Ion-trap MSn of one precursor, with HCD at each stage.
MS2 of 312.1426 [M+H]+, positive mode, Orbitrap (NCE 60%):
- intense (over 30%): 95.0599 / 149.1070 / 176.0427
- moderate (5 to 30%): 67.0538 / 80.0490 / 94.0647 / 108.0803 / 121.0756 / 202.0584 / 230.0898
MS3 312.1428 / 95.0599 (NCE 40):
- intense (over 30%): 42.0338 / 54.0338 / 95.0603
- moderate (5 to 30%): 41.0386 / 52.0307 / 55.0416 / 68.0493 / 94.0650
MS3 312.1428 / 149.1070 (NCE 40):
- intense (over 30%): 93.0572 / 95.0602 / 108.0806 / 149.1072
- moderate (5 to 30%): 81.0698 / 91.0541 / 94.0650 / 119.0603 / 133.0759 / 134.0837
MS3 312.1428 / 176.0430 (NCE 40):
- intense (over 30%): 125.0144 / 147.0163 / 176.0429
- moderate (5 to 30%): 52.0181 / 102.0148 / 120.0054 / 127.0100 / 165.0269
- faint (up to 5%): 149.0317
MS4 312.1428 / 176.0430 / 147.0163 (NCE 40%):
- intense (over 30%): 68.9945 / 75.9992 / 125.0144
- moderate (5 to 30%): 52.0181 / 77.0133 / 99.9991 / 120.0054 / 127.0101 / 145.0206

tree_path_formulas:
C14H17F3N5+, minus C9H10F3N3 gives C5H7N2+
C14H17F3N5+, minus C5H4F3N3 gives C9H13N2+
C14H17F3N5+, minus C8H12N2 gives C6H5F3N3+, minus CH3N gives C5H2F3N2+
{"formula": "C14H16F3N5", "smiles": "Cn1cc(C2CCCCN2c2cc(C(F)(F)F)ncn2)cn1"}
